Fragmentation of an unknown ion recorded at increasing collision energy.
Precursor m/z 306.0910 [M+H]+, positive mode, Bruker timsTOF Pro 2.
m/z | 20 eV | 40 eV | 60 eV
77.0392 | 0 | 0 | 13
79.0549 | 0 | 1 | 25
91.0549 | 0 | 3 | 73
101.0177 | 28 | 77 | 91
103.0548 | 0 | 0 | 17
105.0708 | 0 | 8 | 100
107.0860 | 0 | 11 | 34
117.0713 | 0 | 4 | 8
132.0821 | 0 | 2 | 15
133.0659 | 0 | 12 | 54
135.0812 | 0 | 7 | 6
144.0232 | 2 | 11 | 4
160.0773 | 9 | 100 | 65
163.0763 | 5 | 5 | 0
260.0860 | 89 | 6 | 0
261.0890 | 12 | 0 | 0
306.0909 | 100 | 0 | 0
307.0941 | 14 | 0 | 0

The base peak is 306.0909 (C14H16N3O3S+) when the collision energy is low and 105.0708 (C8H9+) when it is high.
{"fragments": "260.0860 C13H14N3OS+; 160.0773 C10H10NO+; 144.0232 C4H6N3OS+; 133.0659 C9H9O+; 132.0821 C9H10N+; 107.0860 C8H11+; 105.0708 C8H9+; 103.0548 C8H7+", "formula": "C14H15N3O3S", "smiles": "Cc1ccc(C(NC(=O)c2snnc2C)C(=O)O)cc1C"}
